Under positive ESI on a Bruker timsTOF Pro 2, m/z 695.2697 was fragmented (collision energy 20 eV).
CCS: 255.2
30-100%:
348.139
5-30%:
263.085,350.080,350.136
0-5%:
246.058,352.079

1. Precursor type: [2M+H]+
2. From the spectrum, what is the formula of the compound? C17H21N3O3S
3. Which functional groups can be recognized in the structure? aniline nitrogen, sulfonamide, urea, benzene ring
4. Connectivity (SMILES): S(=O)(=O)(Nc1ccccc1CNC(=O)NCCC)c1ccccc1
